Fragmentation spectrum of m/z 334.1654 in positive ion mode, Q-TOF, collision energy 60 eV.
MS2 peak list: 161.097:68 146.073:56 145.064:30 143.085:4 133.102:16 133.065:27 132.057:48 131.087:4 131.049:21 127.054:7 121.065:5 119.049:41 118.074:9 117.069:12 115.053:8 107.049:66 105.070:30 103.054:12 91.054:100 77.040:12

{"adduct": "[M+H]+", "formula": "C18H23NO5", "smiles": "CC1(C)CC(NC(=O)C2=CC(O)C(O)C(O)C2)c2ccccc2O1", "name": "(3R,4S,5R)-N-(2,2-dimethyl-3,4-dihydro-2H-1-benzopyran-4-yl)-3,4,5-trihydroxycyclohex-1-ene-1-carboxamide"}
